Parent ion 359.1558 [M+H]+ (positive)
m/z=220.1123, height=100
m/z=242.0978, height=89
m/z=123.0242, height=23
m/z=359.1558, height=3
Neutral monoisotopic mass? 358.1481
Composition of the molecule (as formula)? C23H19FN2O
Ion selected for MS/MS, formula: C23H20FN2O+
Output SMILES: O=C(NCC(c1ccccc1)c1c[nH]c2ccccc12)c1ccc(F)cc1
MS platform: Orbitrap ID-X
Collision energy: NCE 15%
